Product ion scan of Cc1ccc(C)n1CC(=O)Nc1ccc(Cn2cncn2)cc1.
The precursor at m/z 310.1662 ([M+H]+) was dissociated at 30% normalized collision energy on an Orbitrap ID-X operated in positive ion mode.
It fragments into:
# Intense
108.080 [C7H10N+] 241.134 [C15H17N2O+]
# Moderate
109.088 [C7H11N+] 118.065 [C8H8N+] 213.139 [C14H17N2+]
# Faint
106.065 [C7H8N+] 136.075 [C8H10NO+] 172.112
